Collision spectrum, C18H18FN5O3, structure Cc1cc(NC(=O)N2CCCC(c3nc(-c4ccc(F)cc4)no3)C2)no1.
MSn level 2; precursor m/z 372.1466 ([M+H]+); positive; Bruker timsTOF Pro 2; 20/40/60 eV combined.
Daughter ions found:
69.9933 / 4; 83.0257 / 3; 84.0817 / 31; 95.0297 / 5; 112.0763 / 14; 125.0351 / 61; 135.0360 / 7; 149.0517 / 7; 163.0310 / 22; 246.1044 / 7; 248.1201 / 100; 274.0993 / 7; 372.1475 / 5
CCS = 179.2
